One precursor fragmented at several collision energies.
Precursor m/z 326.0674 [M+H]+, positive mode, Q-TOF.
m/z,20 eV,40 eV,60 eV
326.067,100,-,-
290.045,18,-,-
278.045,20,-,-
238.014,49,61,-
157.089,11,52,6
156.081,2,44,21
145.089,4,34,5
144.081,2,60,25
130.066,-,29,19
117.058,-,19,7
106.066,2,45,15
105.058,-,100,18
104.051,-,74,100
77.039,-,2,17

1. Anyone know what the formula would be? C12H14F3NO4S
2. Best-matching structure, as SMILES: O=S(=O)(c1ccccc1NCC1(CO)COC1)C(F)(F)F
